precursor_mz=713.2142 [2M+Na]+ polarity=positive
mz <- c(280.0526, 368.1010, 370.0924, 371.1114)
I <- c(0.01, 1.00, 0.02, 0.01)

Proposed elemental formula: C15H18F3N3OS. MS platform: Bruker timsTOF Pro 2. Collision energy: 40 eV. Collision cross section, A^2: 255.7.
